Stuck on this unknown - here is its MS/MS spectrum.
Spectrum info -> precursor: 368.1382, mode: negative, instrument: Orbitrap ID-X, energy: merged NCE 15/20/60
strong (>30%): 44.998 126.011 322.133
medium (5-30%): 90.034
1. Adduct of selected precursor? [M+HCOO]-
2. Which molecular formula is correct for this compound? C16H22ClN3O2
3. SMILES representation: O=C(NCC1(N2CCOCC2)CCC1)Nc1ccccc1Cl
